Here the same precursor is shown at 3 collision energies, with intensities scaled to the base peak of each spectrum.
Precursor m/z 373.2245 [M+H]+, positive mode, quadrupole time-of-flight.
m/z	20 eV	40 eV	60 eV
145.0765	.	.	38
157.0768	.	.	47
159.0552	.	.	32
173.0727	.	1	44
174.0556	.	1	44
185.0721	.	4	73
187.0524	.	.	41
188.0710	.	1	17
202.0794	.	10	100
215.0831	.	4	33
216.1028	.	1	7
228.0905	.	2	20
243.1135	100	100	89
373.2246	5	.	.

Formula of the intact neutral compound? C20H28N4O3. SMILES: CN1CCOC(CNCc2cn(C)nc2-c2ccc3c(c2)OCCCO3)C1.
